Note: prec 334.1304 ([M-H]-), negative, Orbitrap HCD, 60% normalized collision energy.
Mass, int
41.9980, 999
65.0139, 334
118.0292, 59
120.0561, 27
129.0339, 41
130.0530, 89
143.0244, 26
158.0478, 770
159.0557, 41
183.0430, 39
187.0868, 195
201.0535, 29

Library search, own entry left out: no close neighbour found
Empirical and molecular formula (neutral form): C18H17N5O2
Peak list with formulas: 187.0868 C11H11N2O-; 183.0430 C10H5N3O-; 159.0557 C9H7N2O-; 130.0530 C8H6N2-; 65.0139 C3HN2-; 41.9980 CNO-
Rings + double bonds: 13
SMILES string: CCOc1cccc(-c2cc(C(=O)NN=Cc3cccnc3)[nH]n2)c1
Common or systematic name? 3-(3-ethoxyphenyl)-N'-(3-pyridinylmethylene)-1H-pyrazole-5-carbohydrazide
